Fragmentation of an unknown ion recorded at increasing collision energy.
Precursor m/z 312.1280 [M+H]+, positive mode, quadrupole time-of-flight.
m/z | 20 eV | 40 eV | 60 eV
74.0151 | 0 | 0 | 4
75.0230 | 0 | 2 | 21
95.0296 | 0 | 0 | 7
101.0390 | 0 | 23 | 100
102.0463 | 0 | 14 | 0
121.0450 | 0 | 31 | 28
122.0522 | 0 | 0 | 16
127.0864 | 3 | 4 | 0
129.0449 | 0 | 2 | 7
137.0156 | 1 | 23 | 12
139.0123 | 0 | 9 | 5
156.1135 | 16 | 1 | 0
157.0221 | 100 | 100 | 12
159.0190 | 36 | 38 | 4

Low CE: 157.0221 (C8H7ClF+) most intense. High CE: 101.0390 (C8H5+) most intense.
Q: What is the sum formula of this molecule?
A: C15H19ClFN3O
Q: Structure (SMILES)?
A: CC(NCc1nc(C(C)(C)C)no1)c1ccc(F)cc1Cl
